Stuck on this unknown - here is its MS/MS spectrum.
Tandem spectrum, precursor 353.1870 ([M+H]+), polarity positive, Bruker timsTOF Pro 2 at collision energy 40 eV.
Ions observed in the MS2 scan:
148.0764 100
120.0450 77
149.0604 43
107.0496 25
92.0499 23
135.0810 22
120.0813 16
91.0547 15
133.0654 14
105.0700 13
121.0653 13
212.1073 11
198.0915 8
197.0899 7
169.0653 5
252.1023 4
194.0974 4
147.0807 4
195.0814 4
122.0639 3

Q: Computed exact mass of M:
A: 352.1787
Q: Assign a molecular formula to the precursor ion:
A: C21H25N2O3+
Q: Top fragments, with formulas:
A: 149.0604 C9H9O2+, 148.0764 C9H10NO+, 120.0450 C7H6NO+
Q: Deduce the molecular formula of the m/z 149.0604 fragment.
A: C9H9O2+
Q: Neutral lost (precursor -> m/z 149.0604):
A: C12H16N2O
Q: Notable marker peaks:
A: 91.0547 = benzyl/tropylium
Q: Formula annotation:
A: C21H24N2O3
Q: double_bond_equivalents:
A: 11
Q: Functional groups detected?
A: amide, benzene ring
Q: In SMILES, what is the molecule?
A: CCOc1ccccc1CCC(=O)Nc1cccc(C(=O)NC2CC2)c1
